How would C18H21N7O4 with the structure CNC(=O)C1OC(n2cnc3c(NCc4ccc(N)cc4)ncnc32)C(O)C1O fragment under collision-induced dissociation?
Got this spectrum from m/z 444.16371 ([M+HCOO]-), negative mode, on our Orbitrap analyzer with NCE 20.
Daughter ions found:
    (44.99796 7)
    (239.10452 100) [C12H11N6-]
    (398.15698 11) [C18H20N7O4-]
